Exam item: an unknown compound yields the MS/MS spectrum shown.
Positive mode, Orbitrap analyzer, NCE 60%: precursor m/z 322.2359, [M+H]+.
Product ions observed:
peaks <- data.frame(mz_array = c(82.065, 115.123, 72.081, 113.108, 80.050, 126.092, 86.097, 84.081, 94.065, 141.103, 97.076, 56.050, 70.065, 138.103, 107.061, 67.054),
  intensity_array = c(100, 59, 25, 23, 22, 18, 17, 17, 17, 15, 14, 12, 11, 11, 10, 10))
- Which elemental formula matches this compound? C15H27N7O
- Write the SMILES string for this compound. n1nnc(N2CCC(CC(=O)N3CCN(CC)CC3)CC2)n1C
